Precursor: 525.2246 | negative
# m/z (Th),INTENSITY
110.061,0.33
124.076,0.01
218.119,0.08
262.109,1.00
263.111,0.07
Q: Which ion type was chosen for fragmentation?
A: [2M-H]-
Q: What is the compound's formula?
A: C14H17NO4
Q: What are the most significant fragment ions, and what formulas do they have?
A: 262.109 C14H16NO4-; 218.119 C13H16NO2-; 110.061 C6H8NO-
Q: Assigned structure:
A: Cc1oc(CNC(=O)C2CC=CCC2)cc1C(=O)O
Q: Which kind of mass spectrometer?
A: Bruker timsTOF Pro 2
Q: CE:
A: stepped 20/40/60 eV
Q: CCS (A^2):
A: 228.7
